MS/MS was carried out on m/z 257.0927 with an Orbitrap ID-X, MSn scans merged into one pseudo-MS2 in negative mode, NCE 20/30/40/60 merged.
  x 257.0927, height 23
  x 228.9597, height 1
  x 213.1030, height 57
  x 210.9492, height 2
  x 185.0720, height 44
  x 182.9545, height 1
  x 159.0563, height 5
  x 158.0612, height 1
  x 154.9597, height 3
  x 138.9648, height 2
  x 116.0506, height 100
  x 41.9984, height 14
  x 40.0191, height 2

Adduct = [M-H]-
Neutral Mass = 258.1004
Formula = C14H14N2O3
Smiles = O=C(NC1(C(=O)O)CCC1)c1cc2ccccc2[nH]1
Name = 1-(1H-indole-2-amido)cyclobutane-1-carboxylic acid
